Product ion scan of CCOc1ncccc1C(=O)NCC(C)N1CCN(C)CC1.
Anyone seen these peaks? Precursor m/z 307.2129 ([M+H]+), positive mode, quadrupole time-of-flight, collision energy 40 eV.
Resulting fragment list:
207.1135	15
179.0824	23
161.0718	7
150.0555	100
149.0716	6
122.0244	93
121.0401	6
94.0297	6
